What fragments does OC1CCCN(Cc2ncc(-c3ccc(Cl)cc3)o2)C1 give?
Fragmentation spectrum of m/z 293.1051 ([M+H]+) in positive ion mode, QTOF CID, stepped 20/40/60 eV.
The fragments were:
mass/charge,relative abundance,ion
114.092,100,C6H12NO+
192.022,67,C10H7ClNO+
137.016,52,
293.105,39,C15H18ClN2O2+
102.047,8,
138.997,6,
101.039,6,
84.081,4,C5H10N+
96.081,4,C6H10N+
111.000,3,C6H4Cl+
Collision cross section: 174.0
